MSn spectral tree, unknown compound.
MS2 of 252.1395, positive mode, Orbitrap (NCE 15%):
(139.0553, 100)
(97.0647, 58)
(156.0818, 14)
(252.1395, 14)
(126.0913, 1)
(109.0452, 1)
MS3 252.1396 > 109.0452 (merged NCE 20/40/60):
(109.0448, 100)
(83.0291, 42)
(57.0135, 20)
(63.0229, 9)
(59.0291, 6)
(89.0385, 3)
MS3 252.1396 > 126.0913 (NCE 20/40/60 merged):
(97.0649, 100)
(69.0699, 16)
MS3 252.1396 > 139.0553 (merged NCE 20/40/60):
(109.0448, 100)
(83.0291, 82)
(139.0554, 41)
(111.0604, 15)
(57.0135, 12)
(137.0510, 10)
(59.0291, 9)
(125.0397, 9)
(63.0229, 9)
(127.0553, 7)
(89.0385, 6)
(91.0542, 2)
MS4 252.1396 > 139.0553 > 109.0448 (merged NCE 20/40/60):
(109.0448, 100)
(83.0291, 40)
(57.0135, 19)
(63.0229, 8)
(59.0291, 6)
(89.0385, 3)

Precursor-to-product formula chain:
C14H19FNO2+ -(C7H13NO2)-> C7H6F+
C14H19FNO2+ -(C7H7FO)-> C7H12NO+
C14H19FNO2+ -(C6H11NO)-> C8H8FO+ -(CH2O)-> C7H6F+
1. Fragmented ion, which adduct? [M+H]+
2. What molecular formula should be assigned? C14H18FNO2
3. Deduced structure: COc1ccc(F)cc1CNC(=O)C1CC1(C)C
